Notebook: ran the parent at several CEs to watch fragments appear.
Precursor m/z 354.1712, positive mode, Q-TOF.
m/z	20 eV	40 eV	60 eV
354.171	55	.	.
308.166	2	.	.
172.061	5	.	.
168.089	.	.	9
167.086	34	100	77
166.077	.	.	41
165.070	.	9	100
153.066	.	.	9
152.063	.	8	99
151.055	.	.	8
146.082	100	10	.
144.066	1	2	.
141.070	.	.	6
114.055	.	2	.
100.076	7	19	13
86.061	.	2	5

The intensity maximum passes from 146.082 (C6H12NO3+) at low energy to 165.070 (C13H9+) at high energy.
Q: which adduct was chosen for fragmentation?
[M+H]+
Composition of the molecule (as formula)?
C21H23NO4
Identify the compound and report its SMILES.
COC1(C(=O)O)CCN(C(=O)CC(c2ccccc2)c2ccccc2)C1
